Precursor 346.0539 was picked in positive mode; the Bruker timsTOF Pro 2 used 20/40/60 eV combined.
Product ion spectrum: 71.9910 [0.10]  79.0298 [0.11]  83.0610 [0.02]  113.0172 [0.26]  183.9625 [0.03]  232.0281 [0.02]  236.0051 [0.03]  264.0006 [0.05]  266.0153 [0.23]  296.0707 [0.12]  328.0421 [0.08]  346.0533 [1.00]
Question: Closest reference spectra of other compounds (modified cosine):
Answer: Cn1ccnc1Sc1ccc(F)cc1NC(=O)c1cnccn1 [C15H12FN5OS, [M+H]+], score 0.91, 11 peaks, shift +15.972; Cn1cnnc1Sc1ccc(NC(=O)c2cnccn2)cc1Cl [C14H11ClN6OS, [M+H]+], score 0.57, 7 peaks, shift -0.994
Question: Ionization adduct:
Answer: [M+H]+
Question: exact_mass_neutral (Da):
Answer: 345.0451
Question: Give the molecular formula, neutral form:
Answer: C15H12ClN5OS
Question: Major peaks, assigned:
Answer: 266.0153 C11H9ClN3OS+, 113.0172 C4H5N2S+, 79.0298 C4H3N2+
Question: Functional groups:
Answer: amide, benzene ring, imidazole, aryl chloride
Question: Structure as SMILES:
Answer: Cn1ccnc1Sc1ccc(Cl)cc1NC(=O)c1cnccn1
